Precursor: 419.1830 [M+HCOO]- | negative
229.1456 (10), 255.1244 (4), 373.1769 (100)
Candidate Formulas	C13H32ClN4O4P (-0.5 ppm), C15H29F3N2O3S (-0.8 ppm), C20H26N2O5 (+1.7 ppm), C21H22N6O (-1.9 ppm); 37 CHNOPSFCl formulas within 5 ppm
Formula	C21H22N6O
Precursor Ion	C22H23N6O3-
Groups	tertiary amine; nitrile; urea; benzene ring; piperidine; imidazole
Smiles	CN1CCC(NC(=O)Nc2ccc(C#N)cc2)CC1c1nc2ccccc2[nH]1
Name	Glasdegib
Instrument	Orbitrap ID-X
Collision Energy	15% (normalized)
